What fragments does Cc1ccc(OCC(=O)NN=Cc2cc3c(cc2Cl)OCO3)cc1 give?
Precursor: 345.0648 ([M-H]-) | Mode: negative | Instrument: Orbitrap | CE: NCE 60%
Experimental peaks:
106.0655 4
107.0497 33 C7H7O-
224.0477 15
252.0428 100
